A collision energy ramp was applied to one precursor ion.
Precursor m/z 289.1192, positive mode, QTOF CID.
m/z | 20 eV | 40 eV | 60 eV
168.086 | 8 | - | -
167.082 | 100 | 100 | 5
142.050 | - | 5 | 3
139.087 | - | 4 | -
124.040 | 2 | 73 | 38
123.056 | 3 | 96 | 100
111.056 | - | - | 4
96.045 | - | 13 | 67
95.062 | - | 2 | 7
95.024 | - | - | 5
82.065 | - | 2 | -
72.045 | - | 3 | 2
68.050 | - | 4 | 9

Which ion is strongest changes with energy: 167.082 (C8H11N2O2+) at the low end, 123.056 (C6H7N2O+) at the high end.
Question: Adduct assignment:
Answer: [M+H]+
Question: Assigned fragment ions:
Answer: 167.082 C8H11N2O2+, 124.040 C6H6NO2+, 123.056 C6H7N2O+, 96.045 C5H6NO+
Question: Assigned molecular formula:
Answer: C15H16N2O4
Question: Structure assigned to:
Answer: 4-(2-ethyl-1,3-oxazole-4-carbonyl)-2,3,4,5-tetrahydro-1,4-benzoxazepin-8-ol
Question: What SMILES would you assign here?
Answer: CCc1nc(C(=O)N2CCOc3cc(O)ccc3C2)co1
